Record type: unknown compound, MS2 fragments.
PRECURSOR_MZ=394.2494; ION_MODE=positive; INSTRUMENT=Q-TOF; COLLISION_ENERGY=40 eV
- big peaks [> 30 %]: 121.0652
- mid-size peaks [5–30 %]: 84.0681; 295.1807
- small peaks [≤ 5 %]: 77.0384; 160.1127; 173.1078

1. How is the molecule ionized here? [M+H]+
2. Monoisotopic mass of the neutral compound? 393.2416
3. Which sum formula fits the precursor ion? C24H32N3O2+
4. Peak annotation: 295.1807 C19H23N2O+; 121.0652 C8H9O+; 84.0681 C4H8N2+
5. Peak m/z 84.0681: C4H8N2+
6. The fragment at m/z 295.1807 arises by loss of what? C5H9NO
7. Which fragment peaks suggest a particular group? 121.0652 = methoxybenzyl, 77.0384 = phenyl
8. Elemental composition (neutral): C24H31N3O2
9. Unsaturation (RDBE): 11
10. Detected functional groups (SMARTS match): amide, methoxy, tertiary amine, benzene ring, piperazine, pyrrolidine
11. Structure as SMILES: COc1ccc(CN2CCN(C(C(=O)N3CCCC3)c3ccccc3)CC2)cc1
